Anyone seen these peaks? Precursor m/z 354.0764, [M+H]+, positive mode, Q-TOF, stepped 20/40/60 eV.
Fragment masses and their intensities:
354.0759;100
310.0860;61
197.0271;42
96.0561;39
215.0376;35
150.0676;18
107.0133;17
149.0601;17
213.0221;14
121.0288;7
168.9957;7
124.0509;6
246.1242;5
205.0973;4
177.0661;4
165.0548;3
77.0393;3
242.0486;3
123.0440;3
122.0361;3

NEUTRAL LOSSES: CO2 (carbon dioxide) to 310.0860
FORMULA: C14H15N3O6S
SMILES: Cn1ncc(NS(=O)(=O)c2ccc3c(c2)OCCCO3)c1C(=O)O
